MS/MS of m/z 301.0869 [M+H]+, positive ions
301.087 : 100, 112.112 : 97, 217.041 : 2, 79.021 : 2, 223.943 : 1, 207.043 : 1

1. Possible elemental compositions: C14H18Cl2N2O (0.0 ppm), C7H11F3N6O4 (+0.8 ppm), C10H13FN6O2S (-2.8 ppm), C12H22ClFOS2 (+3.9 ppm); 28 CHNOPSFCl formulas within 5 ppm
2. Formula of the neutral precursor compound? C14H18Cl2N2O
3. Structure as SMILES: CC1CCN(CC(=O)Nc2cc(Cl)ccc2Cl)CC1
4. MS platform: Orbitrap ID-X
5. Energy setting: NCE 20%
